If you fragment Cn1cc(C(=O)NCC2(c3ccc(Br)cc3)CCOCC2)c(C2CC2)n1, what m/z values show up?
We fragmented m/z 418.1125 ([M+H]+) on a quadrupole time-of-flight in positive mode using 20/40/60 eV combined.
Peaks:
Major [above 30% of base peak] | 149.072 [C8H9N2O+]
Moderate [5-30%] | 94.066 [C6H8N+] 121.077 [C7H9N2+] 418.113 [C20H25BrN3O2+]
Minor [below 5%] | 80.050 93.045 [C5H5N2+] 108.045 168.965 [C7H6Br+]
CCS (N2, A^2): 192.9
